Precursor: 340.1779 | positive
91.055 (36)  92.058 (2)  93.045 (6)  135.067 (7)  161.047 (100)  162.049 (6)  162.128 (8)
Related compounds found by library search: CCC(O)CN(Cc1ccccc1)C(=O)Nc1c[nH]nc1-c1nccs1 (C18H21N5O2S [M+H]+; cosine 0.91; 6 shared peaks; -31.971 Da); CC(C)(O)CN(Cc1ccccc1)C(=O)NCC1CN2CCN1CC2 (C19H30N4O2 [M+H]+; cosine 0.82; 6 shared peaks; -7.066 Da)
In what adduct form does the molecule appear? [M+H]+
Candidate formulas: C14H29NO6S (-2.8 ppm), C18H21N5O2 (+3.2 ppm), C13H22ClN9 (+5.8 ppm), C15H25N5O2S (-6.7 ppm), C15H27F2NO3S (+7.8 ppm); 31 CHNOPSFCl formulas within 10 ppm
Molecular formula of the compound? C18H21N5O2
What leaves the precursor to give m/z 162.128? C7H6N4O2
Marker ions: 91.055 = benzyl/tropylium
SMILES: CC(C)(O)CN(Cc1ccccc1)C(=O)Nc1nnc2ccccn12
Instrument: Bruker timsTOF Pro 2
CE: 40 eV
CCS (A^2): 182.5
